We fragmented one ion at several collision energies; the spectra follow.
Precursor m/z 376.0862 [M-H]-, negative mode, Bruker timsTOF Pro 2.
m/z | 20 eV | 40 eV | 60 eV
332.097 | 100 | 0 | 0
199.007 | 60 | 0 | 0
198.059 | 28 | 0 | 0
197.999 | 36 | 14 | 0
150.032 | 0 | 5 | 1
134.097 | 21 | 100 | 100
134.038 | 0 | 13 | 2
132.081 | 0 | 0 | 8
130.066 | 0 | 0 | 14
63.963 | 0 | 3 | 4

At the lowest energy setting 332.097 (C17H18NO4S-) is the base peak; at the highest, 134.097 (C9H12N-) is.
{"fragments": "332.097 C17H18NO4S-, 199.007 C8H7O4S-, 198.059 C9H12NO2S-, 197.999 C8H6O4S-, 134.097 C9H12N-, 134.038 C8H6O2-", "formula": "C18H19NO6S", "smiles": "Cc1ccc(N(C)S(=O)(=O)c2cc3c(c(C(=O)O)c2)OCCO3)c(C)c1"}
